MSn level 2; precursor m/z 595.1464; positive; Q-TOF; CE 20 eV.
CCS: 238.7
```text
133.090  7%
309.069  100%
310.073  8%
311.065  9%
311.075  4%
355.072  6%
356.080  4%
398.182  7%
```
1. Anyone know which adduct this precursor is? [2M+Na]+
2. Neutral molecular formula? C15H14N2O2S
3. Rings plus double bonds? 10
4. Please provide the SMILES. O=C(Cc1cccs1)Nc1ccc2c(c1)CCC(=O)N2
